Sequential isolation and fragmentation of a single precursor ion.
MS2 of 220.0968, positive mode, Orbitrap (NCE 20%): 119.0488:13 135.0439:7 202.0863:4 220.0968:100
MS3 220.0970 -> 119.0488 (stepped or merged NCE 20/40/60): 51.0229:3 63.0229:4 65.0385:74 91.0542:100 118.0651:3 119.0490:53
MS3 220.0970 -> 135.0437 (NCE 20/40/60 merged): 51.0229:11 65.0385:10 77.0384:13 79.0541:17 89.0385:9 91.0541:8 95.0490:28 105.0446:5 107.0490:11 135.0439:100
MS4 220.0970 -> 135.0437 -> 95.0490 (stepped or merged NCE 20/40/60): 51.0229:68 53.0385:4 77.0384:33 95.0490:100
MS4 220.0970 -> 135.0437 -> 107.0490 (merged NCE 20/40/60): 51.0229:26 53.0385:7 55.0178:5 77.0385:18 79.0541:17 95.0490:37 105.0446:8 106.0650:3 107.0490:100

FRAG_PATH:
C12H14NO3+ -(C4H7NO2)-> C8H7O+
C12H14NO3+ -(C4H7NO)-> C8H7O2+ -(C2O)-> C6H7O+
C12H14NO3+ -(C4H7NO)-> C8H7O2+ -(CO)-> C7H7O+
{"adduct": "[M+H]+", "formula": "C12H13NO3", "smiles": "O=C(O)c1cccc(CN2CCCC2=O)c1"}
